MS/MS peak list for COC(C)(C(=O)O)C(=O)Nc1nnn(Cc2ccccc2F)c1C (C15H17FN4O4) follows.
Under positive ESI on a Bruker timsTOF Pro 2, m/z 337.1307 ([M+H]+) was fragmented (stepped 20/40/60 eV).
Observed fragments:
109.045:1000
337.132:256
207.102:132
293.142:106
83.030:82
291.126:51
103.040:33
275.130:27
CCS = 178.8
